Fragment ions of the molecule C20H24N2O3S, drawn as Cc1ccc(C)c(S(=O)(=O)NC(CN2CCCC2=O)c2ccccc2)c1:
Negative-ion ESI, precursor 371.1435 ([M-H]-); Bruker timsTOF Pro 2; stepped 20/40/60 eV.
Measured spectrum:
63.964|0.04
84.046|0.03
105.071|0.15
169.033|0.85
273.084|0.05
371.144|1.00
